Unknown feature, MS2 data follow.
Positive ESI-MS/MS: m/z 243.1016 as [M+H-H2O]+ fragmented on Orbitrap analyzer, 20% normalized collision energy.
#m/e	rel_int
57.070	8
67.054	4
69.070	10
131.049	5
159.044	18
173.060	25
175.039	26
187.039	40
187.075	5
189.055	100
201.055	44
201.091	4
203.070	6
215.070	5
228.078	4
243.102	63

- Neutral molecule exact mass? 260.1049
- Proposed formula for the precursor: C15H15O3+
- For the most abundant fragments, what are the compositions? 201.055 C12H9O3+, 189.055 C11H9O3+, 187.039 C11H7O3+, 175.039 C10H7O3+, 173.060 C11H9O2+
- Assigned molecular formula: C15H16O4
- Double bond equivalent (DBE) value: 8
- What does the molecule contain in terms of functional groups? alcohol, methoxy, benzene ring
- Compound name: Micromarin F
- Suggested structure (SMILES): COc1ccc2ccc(=O)oc2c1CC=C(C)CO
